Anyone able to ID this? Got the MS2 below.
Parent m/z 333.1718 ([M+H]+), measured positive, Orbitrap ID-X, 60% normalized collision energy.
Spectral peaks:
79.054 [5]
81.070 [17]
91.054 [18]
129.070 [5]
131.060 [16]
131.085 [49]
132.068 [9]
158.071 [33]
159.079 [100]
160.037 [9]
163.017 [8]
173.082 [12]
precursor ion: C20H21N4O+
formula: C20H20N4O
smiles: Cc1ccccc1C1(C(=O)NCc2ccc(-n3ccnc3)nc2)CC1
